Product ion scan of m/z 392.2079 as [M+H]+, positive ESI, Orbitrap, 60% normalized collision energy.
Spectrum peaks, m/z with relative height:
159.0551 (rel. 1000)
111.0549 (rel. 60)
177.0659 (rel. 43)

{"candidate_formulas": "C22H25N5O2 (-0.5 ppm), C17H28F3N5S (-2.9 ppm), C20H30N3O3P (-4.7 ppm); 31 CHNOPSFCl formulas within 5 ppm", "formula": "C22H25N5O2", "fragments": "159.0551 C9H7N2O+; 111.0549 C5H7N2O+", "smiles": "Cc1cnc(OCC23CCCC2CN(C(=O)c2nn(C)c4ccccc24)C3)nc1"}
